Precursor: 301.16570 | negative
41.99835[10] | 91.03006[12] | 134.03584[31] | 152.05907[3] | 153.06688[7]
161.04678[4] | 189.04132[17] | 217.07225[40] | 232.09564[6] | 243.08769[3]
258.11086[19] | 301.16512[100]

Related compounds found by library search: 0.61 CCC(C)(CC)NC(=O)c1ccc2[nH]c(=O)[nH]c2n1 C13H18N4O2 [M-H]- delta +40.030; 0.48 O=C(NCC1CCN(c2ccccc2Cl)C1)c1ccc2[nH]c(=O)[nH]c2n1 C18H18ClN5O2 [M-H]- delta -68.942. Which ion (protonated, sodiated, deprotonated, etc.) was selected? [M-H]-. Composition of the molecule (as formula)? C16H22N4O2. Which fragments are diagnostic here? 41.99835 = cyanate. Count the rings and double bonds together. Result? 8. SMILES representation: C=CC(C)(C)c1[nH]cnc1C=C1NC(=O)C(C(C)C)NC1=O. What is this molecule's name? Aurantiamine. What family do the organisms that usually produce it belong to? Trichocomaceae. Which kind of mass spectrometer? Orbitrap ID-X, MSn scans merged into one pseudo-MS2. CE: NCE 20/40/45/60 merged.
